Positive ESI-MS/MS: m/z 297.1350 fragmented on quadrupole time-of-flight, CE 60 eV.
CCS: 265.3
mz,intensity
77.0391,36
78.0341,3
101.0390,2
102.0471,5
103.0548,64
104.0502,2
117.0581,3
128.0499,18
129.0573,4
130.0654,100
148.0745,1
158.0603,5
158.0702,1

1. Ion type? [M+H]+
2. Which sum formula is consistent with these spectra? C16H16N4O2
3. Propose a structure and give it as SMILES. Cn1ccc2c(C(=O)NC(c3ncon3)C3CC3)cccc21
